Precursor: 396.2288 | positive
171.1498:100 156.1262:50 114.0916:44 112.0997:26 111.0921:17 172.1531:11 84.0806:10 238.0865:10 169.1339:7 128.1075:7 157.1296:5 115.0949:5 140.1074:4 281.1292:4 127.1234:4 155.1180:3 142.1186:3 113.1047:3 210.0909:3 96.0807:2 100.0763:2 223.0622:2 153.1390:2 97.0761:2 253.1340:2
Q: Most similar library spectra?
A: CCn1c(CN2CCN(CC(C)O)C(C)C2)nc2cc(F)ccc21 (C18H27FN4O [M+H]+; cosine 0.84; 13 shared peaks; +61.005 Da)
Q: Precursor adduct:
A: [M+H]+
Q: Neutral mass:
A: 395.2209
Q: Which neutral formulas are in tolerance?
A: C23H29N3O3 (+1.6 ppm), C19H33F3NO2P (+3.6 ppm), C15H34ClN7OS (-4.8 ppm); 53 CHNOPSFCl formulas within 10 ppm
Q: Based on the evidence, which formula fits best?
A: C23H29N3O3
Q: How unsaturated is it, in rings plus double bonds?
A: 11
Q: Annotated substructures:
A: alcohol, methoxy, tertiary amine, benzene ring, piperazine
Q: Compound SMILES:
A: COc1ccc2ccccc2c1-c1cc(CN2CCN(CC(C)O)CC2C)on1
Q: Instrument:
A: Bruker timsTOF Pro 2
Q: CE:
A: 40 eV
Q: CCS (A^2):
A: 199.6
